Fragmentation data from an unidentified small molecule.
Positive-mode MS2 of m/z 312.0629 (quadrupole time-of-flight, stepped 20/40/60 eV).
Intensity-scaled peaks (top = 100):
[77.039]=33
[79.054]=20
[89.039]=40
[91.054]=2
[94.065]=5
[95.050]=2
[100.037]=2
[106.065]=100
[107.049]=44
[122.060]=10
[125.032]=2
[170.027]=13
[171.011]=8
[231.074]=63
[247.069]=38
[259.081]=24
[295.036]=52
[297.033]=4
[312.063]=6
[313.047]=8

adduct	[M+H]+
neutral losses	H3N (ammonia) to 295.036
formula	C10H12F3N3O3S
smiles	NS(=O)(=O)c1ccc(CNC(=O)NCC(F)(F)F)cc1
